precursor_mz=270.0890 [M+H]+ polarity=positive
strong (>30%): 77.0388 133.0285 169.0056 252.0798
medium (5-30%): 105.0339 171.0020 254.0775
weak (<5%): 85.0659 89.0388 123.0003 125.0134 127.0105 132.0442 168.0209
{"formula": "C13H16ClNO3", "diagnostic_ions": "105.0339 = benzoyl, 77.0388 = phenyl", "smiles": "CC(C)(C)C(=O)NCc1ccc(Cl)c(C(=O)O)c1", "instrument": "Bruker timsTOF Pro 2", "collision_energy": "20/40/60 eV combined", "ccs": "165.3"}
